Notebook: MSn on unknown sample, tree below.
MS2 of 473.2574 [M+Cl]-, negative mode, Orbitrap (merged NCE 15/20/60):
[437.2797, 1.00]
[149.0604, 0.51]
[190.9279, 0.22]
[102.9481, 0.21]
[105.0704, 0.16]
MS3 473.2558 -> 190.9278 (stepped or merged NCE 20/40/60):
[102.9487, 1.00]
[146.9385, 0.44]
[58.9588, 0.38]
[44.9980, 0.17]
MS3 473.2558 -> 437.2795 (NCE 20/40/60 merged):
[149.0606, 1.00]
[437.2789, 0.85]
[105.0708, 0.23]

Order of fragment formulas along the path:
C27H38ClN2O3- -(ClH)-> C27H37N2O3-
Q: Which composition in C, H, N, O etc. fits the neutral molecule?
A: C27H38N2O3
Q: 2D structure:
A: c1cc(OC)c(CC)c(C(=O)NN(C(=O)c2cc(C)cc(C)c2)C(CCC)C(C)(C)C)c1
Q: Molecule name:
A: Veledimex
